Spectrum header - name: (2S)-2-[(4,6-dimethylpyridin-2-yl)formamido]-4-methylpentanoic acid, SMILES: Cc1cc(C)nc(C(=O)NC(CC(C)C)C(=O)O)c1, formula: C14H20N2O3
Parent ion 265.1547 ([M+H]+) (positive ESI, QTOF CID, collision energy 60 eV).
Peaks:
mz,intensity,formula
133.077,29,C8H9N2+
106.065,647,C7H8N+
79.055,606,C6H7+
77.039,999,C6H5+
Ion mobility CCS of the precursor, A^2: 168.6
